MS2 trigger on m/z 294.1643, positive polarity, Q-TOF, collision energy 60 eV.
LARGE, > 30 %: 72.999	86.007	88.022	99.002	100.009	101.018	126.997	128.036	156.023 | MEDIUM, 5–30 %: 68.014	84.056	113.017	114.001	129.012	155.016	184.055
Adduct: [M+H]+
Neutral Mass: 293.1562
Precursor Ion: C15H24N3OS+
Fragments: 156.023 C5H6N3OS+, 126.997 C4H3N2OS+, 101.018 C3H5N2S+
Formula: C15H23N3OS
Rdbe: 6
Groups: amide; aniline nitrogen; thiazole
Smiles: CCNc1ncc(C(=O)N2CC3(CCC3)C2C(C)C)s1
Name: N-ethyl-5-[1-(propan-2-yl)-2-azaspiro[3.3]heptane-2-carbonyl]-1,3-thiazol-2-amine
